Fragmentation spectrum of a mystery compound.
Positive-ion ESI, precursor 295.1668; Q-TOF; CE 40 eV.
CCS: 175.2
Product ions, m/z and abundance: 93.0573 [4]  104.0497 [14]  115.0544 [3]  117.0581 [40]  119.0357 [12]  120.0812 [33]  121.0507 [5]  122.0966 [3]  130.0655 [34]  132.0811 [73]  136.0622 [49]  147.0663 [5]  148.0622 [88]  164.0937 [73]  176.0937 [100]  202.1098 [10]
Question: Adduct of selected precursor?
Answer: [M+H]+
Question: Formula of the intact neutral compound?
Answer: C16H18N6
Question: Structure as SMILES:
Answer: CCn1cnc2c(NCC3(c4ccncc4)CC3)ncnc21
